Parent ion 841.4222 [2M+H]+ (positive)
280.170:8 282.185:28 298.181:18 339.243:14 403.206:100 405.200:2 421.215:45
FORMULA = C22H32N2O4S
PRECURSOR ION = C44H65N4O8S2+
FRAGMENTS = 298.181 C19H24NO2+, 282.185 C19H24NO+, 280.170 C19H22NO+
SMILES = CC(C)NS(=O)(=O)Cc1ccc(CNC(=O)C23CC4CC(CC(O)(C4)C2)C3)cc1
INSTRUMENT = Bruker timsTOF Pro 2
COLLISION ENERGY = 20/40/60 eV combined
CCS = 279.4
